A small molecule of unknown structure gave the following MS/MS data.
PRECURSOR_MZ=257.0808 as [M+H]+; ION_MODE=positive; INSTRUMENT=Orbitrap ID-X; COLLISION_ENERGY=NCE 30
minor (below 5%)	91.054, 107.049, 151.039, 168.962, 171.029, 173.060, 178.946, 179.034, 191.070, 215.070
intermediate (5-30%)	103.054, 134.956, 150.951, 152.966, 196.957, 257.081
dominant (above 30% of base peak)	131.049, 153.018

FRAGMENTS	153.018 C7H5O4+; 151.039 C8H7O3+; 131.049 C9H7O+; 103.054 C8H7+
FORMULA	C15H12O4
RDBE	10
CLASS	Phenylpropanoids and polyketides / Linear 1,3-diarylpropanoids
NP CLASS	Shikimates and Phenylpropanoids; Flavonoids
GROUPS	ketone, phenol, benzene ring
SMILES	O=C(C=Cc1ccccc1)c1c(O)cc(O)cc1O
NAME	Pinocembrin chalcone
REPORTED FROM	Populus szechuanica, Populus laurifolia, among others
